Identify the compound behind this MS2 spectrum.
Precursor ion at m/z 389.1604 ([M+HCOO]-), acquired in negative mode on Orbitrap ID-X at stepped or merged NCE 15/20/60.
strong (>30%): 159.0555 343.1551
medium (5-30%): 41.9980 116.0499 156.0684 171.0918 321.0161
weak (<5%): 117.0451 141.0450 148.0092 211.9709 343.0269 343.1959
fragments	343.1551 C21H19N4O-, 171.0918 C11H11N2-, 159.0555 C9H7N2O-, 156.0684 C10H8N2-, 116.0499 C8H6N-, 41.9980 CNO-
neutral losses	CH2O2 (formic acid from the adduct) to 343.1551
diagnostic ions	41.9980 = cyanate
formula	C21H20N4O
smiles	Cn1nccc1-c1ccc(CCNC(=O)c2cc3ccccc3[nH]2)cc1
